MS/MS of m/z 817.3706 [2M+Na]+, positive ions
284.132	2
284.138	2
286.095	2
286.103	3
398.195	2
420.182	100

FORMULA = C21H24FN5O2
GROUPS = amide; benzene ring; pyrazole; aryl fluoride
SMILES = CN(C(=O)CCCc1nc(-c2ccc(F)cc2)no1)C1CCCc2c1cnn2C
INSTRUMENT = Bruker timsTOF Pro 2
COLLISION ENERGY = stepped 20/40/60 eV
CCS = 275.6
